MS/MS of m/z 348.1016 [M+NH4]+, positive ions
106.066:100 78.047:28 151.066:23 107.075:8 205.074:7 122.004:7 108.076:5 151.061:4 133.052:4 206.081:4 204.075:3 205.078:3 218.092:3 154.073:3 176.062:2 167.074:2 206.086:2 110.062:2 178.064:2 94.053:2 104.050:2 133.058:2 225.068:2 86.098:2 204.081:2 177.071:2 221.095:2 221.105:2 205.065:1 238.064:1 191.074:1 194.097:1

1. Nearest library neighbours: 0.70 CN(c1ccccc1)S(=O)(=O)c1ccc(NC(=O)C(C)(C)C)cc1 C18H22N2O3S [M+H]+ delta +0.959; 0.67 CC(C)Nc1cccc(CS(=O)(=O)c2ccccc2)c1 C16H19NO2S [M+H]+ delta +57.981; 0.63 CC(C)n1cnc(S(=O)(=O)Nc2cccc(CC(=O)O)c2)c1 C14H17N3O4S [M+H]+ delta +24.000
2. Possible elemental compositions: C10H13F3N2O7 (+0.9 ppm), C16H14N2O4S (+1.0 ppm), C9H20ClN4O3PS (-1.4 ppm), C11H9F3N6O3 (-3.2 ppm); 92 CHNOPSFCl formulas within 10 ppm
3. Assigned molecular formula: C16H14N2O4S
4. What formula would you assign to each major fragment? 151.061 C8H9NO2+, 122.004 C6H4NS+, 106.066 C7H8N+, 78.047 C6H6+
5. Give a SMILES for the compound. Cc1ccc(C#N)cc1S(=O)(=O)Nc1cccc(CC(=O)O)c1
6. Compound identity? 2-[3-(5-cyano-2-methylbenzenesulfonamido)phenyl]acetic acid
7. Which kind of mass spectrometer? Bruker timsTOF Pro 2
8. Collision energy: 60 eV
9. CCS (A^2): 176.2
